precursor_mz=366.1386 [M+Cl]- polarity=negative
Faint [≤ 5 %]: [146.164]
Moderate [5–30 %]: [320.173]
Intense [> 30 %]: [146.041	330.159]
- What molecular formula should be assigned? C18H22FN3O2
- Proposed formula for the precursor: C18H22ClFN3O2-
- Annotate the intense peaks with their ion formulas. 330.159 C18H21FN3O2-; 146.041 C9H5FN-
- Which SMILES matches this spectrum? COCCN1CCC(NC(=O)c2cnc3c(F)cccc3c2)CC1
- Identified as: 8-fluoro-N-[1-(2-methoxyethyl)piperidin-4-yl]quinoline-3-carboxamide
- MS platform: Bruker timsTOF Pro 2
- Collision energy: stepped 20/40/60 eV
- Collision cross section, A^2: 263.6
